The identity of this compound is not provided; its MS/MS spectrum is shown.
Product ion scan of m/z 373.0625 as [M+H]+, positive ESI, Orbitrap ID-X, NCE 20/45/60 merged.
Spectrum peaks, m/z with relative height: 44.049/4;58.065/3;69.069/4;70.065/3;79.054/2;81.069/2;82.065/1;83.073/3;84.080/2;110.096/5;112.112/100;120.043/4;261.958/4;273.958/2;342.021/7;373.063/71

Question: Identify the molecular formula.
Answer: C12H17IN6
Question: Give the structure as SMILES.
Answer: CN1CCC(Cn2nc(I)c3c(N)ncnc32)CC1
